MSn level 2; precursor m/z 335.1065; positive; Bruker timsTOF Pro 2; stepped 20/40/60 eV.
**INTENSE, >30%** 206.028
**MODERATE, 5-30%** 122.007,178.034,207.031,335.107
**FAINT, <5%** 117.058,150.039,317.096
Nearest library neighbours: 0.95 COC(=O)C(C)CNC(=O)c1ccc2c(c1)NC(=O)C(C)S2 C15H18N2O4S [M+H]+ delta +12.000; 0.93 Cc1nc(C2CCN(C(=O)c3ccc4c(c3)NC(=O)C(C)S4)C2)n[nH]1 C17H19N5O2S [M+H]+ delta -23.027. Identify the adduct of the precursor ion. [M+H]+. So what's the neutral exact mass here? 334.0987. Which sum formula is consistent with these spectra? C16H18N2O4S. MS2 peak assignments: 317.096 C16H17N2O3S+; 206.028 C10H8NO2S+; 178.034 C9H8NOS+; 150.039 C8H8NS+; 122.007 C6H4NS+; 117.058 C8H7N+. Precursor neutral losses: H2O (water) to 317.096. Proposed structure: CC1Sc2ccc(C(=O)N3CCCC(C(=O)O)C3)cc2NC1=O.
